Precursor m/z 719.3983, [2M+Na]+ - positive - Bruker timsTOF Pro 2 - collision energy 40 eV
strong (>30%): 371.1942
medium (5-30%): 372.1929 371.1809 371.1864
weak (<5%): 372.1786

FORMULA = C19H28N2O4
